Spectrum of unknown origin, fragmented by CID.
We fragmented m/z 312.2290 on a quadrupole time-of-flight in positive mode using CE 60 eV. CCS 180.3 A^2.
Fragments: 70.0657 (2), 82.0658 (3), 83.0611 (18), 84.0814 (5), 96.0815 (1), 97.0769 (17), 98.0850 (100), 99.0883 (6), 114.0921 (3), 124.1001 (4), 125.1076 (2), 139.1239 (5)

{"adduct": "[M+H]+", "neutral_mass": "311.2209", "formula": "C16H29N3O3", "smiles": "CCC(C(=O)O)N1CCN(CC(=O)N2CCCCCC2)CC1"}
